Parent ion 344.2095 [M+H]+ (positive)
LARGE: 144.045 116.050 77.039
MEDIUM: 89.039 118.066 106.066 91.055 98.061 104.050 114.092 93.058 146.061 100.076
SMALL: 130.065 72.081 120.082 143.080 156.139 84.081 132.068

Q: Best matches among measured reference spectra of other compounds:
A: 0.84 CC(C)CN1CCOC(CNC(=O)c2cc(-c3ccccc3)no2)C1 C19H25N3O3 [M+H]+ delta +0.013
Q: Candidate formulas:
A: C12H31Cl2N7 (+1.2 ppm), C18H25N5O2 (+4.1 ppm), C14H30FNO7 (+4.6 ppm), C13H23F2N9 (-6.5 ppm); 27 CHNOPSFCl formulas within 10 ppm
Q: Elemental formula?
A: C18H25N5O2
Q: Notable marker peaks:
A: 100.076 = methylene-morpholinium, 77.039 = phenyl
Q: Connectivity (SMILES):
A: CC(C)CN1CCOC(CNC(=O)c2cn(-c3ccccc3)nn2)C1
Q: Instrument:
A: Bruker timsTOF Pro 2
Q: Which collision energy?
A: 60 eV
Q: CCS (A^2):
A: 193.9
